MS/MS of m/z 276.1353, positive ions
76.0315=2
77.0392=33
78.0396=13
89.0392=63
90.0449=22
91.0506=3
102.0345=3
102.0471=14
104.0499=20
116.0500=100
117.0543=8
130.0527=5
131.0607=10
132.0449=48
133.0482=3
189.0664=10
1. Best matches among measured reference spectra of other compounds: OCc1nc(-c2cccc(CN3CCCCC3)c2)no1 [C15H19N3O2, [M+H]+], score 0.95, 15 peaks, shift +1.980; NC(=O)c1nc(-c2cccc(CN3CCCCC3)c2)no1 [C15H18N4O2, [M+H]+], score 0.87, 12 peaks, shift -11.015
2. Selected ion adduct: [M+H]+
3. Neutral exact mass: 275.1270
4. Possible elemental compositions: C11H18FN3O4 (-0.4 ppm), C14H17N3O3 (+3.8 ppm), C12H14FN7 (-5.3 ppm), C11H21ClF3NO (+6.0 ppm); 17 CHNOPSFCl formulas within 10 ppm
5. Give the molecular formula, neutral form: C14H17N3O3
6. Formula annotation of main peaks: 116.0500 C8H6N+; 89.0392 C7H5+; 77.0392 C6H5+
7. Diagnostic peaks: 77.0392 = phenyl
8. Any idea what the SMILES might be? C1CN(Cc2cccc(-c3noc(CO)n3)c2)CCO1
9. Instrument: Bruker timsTOF Pro 2
10. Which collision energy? 60 eV
11. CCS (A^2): 170.9
